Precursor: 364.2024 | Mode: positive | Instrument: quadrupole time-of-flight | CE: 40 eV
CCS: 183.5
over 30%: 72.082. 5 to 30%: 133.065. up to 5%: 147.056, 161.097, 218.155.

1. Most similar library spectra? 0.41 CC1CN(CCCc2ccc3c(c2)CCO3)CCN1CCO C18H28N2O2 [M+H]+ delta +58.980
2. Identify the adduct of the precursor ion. [M+H]+
3. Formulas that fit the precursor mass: C13H27FN7O2P (+0.9 ppm), C22H25N3O2 (+1.2 ppm), C12H29N9S2 (-9.9 ppm); 44 CHNOPSFCl formulas within 10 ppm
4. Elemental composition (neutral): C22H25N3O2
5. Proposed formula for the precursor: C22H26N3O2+
6. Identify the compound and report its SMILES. CCN(CCCc1ccc2c(c1)CCO2)Cc1nc2ccccc2c(=O)[nH]1
